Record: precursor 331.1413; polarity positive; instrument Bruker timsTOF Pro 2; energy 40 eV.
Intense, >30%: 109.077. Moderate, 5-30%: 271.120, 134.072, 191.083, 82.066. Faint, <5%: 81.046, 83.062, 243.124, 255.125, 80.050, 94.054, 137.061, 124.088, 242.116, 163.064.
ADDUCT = [M+H]+
CANDIDATE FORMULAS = C16H18N4O4 (+3.7 ppm), C14H28Cl2O4 (-7.4 ppm), C10H23FN4O5S (-10.0 ppm); 57 CHNOPSFCl formulas within 10 ppm
FORMULA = C16H18N4O4
PRECURSOR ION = C16H19N4O4+
FRAGMENTS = 271.120 C14H15N4O2+; 191.083 C10H11N2O2+; 109.077 C6H9N2+
SMILES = COc1ccc(-c2noc(=O)n2CCc2ccnn2C)cc1OC
